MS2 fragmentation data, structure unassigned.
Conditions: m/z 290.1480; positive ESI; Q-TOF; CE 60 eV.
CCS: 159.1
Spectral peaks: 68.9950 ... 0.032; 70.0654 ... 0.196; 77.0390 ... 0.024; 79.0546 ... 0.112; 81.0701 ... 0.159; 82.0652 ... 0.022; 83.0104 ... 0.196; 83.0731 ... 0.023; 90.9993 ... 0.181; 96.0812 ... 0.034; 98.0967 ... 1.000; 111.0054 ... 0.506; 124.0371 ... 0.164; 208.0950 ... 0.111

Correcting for [M+H]+, the parent compound comes out at 290.1480 - 1.0073 = 289.1407 Da.
Exam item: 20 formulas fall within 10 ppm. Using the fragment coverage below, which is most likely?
C13H18F3N3O +1.8 ppm, 100%
C15H19N3O3 -6.6 ppm, 93%
C10H19N5O5 +7.3 ppm, 95%
The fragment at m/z 68.9950 argues against C10H19N5O5, since only C13H18F3N3O gives a fit, namely CF3+.
Record: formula C13H18F3N3O; mass accuracy +1.8 ppm; RDBE 5; chosen by fragment support.
Candidate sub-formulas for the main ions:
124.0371 C4H5F3N+, loss of C9H14N2O
111.0054 C3H2F3O+, loss of C10H17N3
98.0967 C6H12N+, loss of C7H7F3N2O
90.9993 C3HF2O+, loss of C10H18FN3
83.0104 C2H2F3+, loss of C11H17N3O
81.0701 C6H9+, loss of C7H10F3N3O
70.0654 C4H8N+, loss of C9H11F3N2O
Structural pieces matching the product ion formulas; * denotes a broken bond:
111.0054 *C(=O)CC(F)(F)F
98.0967 *CC1CCCCN1*
83.0104 *CC(F)(F)F
This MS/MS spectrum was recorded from Cc1cnn(CC2CCCCN2C(=O)CC(F)(F)F)c1, which has the formula C13H18F3N3O.
